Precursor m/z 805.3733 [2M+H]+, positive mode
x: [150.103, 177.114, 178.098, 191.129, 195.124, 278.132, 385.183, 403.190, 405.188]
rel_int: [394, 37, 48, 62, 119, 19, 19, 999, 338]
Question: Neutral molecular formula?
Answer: C21H27ClN4O2
Question: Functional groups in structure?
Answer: lactam, secondary amine, benzene ring, pyrazole, aryl chloride
Question: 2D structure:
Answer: Cn1ccc(N2CCCC(NCC3(c4ccc(Cl)cc4)CCOCC3)C2=O)n1
Question: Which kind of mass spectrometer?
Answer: Bruker timsTOF Pro 2
Question: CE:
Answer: stepped 20/40/60 eV
Question: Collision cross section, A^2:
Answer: 277.3
